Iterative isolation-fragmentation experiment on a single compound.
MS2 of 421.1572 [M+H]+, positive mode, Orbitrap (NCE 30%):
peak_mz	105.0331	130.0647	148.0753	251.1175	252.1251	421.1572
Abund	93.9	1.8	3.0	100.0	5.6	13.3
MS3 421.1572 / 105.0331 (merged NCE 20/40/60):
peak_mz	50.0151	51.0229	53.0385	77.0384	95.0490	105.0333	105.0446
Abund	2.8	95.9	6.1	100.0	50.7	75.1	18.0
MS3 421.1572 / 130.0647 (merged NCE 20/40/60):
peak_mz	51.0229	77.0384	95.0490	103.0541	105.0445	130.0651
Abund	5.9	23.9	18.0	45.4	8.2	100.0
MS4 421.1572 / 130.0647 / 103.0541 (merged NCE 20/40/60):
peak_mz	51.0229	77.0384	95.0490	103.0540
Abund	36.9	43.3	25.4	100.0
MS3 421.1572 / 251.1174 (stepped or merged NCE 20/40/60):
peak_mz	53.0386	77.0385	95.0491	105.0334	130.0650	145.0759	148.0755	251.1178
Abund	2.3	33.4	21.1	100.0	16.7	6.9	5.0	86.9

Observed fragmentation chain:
C24H25N2O3S+, minus C17H20N2O2S gives C7H5O+
C24H25N2O3S+, minus C15H17NO3S gives C9H8N+, minus CHN gives C8H7+
C24H25N2O3S+, minus C8H10O2S gives C16H15N2O+
Formula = C24H24N2O3S
Smiles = Cc1ccc(C)c(S(=O)(=O)Nc2ccc3c(c2)CCCN3C(=O)c2ccccc2)c1
Name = N-(1-benzoyl-1,2,3,4-tetrahydroquinolin-6-yl)-2,5-dimethylbenzene-1-sulfonamide
